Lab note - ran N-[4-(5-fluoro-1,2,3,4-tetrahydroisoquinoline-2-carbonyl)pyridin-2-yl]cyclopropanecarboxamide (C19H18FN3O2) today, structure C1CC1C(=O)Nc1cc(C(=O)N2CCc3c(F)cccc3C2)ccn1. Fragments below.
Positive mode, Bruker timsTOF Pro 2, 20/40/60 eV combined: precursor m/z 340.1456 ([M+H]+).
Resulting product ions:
78.0343 5, 94.0532 2, 95.0608 22, 121.0400 2, 123.0560 9, 135.0598 5, 150.0703 11, 160.0562 3, 178.0667 7, 255.0932 8, 272.1200 61, 322.1356 9, 340.1464 100
